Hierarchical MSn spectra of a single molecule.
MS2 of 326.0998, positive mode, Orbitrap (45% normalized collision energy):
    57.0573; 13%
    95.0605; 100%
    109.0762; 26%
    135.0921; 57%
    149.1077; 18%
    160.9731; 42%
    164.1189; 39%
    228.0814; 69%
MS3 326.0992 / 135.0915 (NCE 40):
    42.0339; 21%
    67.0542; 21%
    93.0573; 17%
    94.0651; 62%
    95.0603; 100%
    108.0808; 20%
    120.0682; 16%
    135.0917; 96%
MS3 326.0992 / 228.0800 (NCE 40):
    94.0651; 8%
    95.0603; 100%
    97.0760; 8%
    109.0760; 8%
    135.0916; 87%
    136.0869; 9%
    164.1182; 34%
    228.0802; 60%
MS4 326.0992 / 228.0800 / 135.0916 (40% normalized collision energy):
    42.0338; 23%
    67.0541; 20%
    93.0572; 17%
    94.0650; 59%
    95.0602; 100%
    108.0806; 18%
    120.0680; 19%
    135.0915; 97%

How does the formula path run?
C14H20N3O2S2+, minus C6H9NO2S2 gives C8H11N2+
C14H20N3O2S2+, minus C5H6S gives C9H14N3O2S+, minus CH3NO2S gives C8H11N2+
Question: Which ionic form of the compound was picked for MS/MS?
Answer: [M+H]+
Question: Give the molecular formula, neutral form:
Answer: C14H19N3O2S2
Question: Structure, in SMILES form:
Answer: Cc1ccc(S(=O)(=O)N2CCCC(c3ccn(C)n3)C2)s1
